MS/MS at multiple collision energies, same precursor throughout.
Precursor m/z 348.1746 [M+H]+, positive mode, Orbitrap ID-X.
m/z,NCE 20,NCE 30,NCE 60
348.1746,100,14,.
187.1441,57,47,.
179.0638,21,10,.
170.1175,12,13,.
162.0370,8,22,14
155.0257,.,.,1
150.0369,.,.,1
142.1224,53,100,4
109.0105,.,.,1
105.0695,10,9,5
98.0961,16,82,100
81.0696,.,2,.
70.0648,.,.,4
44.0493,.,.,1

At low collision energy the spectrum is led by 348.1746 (C18H26N3O2S+); at high energy, 98.0961 (C6H12N+) takes over.
FORMULA	C18H25N3O2S
SMILES	O=C(CN1CCCCC1CCO)NCCc1nc2ccccc2s1
